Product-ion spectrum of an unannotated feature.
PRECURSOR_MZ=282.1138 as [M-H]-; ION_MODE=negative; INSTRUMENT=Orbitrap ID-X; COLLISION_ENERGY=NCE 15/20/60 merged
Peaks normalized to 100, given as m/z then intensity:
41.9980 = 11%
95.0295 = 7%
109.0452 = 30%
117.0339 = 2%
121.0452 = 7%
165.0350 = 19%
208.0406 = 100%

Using [M-H]-, the arithmetic 282.1138 + 1.0073 gives 283.1211 Da for M.
The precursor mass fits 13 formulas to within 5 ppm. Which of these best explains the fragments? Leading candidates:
C8H19FN5O3P +0.4 ppm, 95%
C7H15F2N7O3 +2.2 ppm, 100%
C14H18FNO4 -3.2 ppm, 100%
No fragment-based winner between C14H18FNO4 and C7H15F2N7O3; C14H18FNO4 is assigned (-3.2 ppm, RDBE 6).
Main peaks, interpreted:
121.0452 C8H6F-, loss of C6H11NO4
109.0452 C7H6F-, loss of C7H11NO4
95.0295 C6H4F-, loss of C8H13NO4
41.9980 CNO-, loss of C13H17FO3; cyanate
Compound: CC(C)(C)OC(=O)NC(Cc1ccccc1F)C(=O)O; Formula: C14H18FNO4
